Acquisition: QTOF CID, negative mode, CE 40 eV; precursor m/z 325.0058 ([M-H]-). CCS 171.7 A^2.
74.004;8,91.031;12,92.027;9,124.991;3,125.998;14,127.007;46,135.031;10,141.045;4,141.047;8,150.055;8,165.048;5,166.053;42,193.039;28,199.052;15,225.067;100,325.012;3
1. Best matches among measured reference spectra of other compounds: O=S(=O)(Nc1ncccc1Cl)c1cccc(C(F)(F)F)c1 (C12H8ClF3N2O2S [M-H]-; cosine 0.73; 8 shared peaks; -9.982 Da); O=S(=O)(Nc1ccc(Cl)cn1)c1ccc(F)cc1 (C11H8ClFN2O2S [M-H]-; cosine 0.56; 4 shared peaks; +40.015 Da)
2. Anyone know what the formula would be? C13H11ClN2O4S
3. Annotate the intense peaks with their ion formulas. 74.004 C5N-
4. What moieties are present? ester; methoxy; sulfonamide; benzene ring; pyridine; aryl chloride
5. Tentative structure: COC(=O)c1cccc(S(=O)(=O)Nc2ncccc2Cl)c1
